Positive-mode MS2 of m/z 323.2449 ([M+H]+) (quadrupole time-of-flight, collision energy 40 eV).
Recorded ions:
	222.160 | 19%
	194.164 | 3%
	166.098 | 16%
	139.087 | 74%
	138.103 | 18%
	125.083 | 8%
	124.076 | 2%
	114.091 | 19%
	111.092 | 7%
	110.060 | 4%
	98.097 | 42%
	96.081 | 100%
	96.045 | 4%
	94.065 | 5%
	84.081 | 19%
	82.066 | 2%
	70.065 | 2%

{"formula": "C17H30N4O2", "smiles": "C1CC(CO)N(CC2CCCN2Cc2nc(CC(C)C)no2)C1", "name": "{1-[(1-{[3-(2-methylpropyl)-1,2,4-oxadiazol-5-yl]methyl}pyrrolidin-2-yl)methyl]pyrrolidin-2-yl}methanol"}
